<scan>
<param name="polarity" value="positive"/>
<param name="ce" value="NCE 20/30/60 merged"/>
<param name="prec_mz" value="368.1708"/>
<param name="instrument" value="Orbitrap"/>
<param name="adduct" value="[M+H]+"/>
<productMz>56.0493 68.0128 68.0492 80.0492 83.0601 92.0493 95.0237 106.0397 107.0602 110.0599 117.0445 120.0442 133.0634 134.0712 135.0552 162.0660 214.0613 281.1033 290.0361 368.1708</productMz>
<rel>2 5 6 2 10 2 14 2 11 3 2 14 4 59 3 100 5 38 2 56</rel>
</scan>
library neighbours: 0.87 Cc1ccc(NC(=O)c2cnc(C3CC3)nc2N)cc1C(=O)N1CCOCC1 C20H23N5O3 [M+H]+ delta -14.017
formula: C19H21N5O3
fragments: 281.1033 C15H13N4O2+; 162.0660 C8H8N3O+; 134.0712 C7H8N3+
groups: amide, benzene ring, morpholine, pyrimidine
smiles: Nc1nc(C2CC2)ncc1C(=O)Nc1cccc(C(=O)N2CCOCC2)c1
